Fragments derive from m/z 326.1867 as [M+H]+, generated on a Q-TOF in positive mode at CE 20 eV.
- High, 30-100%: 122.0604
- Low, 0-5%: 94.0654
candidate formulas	C19H23N3O2 (+1.2 ppm), C14H24ClN7 (+3.9 ppm), C14H29FNO4P (-7.4 ppm); 28 CHNOPSFCl formulas within 10 ppm
formula	C19H23N3O2
precursor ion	C19H24N3O2+
name	2-ethyl-N-{[(2R,3S)-1-methyl-5-oxo-2-phenylpyrrolidin-3-yl]methyl}-1H-pyrrole-3-carboxamide
smiles	c1cccc(C2C(CNC(=O)c3cc[nH]c3CC)CC(=O)N2C)c1
